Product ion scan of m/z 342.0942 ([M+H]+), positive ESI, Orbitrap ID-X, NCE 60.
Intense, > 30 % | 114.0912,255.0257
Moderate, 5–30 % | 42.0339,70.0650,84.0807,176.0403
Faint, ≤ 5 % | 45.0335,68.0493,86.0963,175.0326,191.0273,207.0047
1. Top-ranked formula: C14H19N3O3S2
2. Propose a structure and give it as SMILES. N1(CCNc2nc3c(S(C)(=O)=O)cccc3s2)CCOCC1
